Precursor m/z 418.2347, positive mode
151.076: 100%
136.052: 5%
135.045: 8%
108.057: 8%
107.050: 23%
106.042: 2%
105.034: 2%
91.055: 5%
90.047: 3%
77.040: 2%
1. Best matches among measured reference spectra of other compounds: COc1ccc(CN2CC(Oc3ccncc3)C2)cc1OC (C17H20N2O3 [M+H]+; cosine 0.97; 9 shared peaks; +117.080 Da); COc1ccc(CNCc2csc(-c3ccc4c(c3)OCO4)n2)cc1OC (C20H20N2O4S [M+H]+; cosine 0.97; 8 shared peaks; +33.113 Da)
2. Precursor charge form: [M+H]+
3. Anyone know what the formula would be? C22H31N3O5
4. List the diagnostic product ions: 107.050 = hydroxybenzyl; 91.055 = benzyl/tropylium; 77.040 = phenyl
5. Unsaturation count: 9
6. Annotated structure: COc1ccc(CN2CCC(OC)(c3nc(C4CCOCC4)no3)CC2)cc1OC
7. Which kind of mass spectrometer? Bruker timsTOF Pro 2
8. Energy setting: 60 eV
9. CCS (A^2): 209.6
